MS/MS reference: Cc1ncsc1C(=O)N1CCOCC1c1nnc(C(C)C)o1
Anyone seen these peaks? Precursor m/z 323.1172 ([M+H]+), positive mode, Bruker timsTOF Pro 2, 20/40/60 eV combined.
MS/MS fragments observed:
70.9957:3.1 98.0064:12.0 126.0013:100.0 211.0541:7.3 238.0653:4.4 323.1183:7.5
CCS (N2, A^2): 173.6
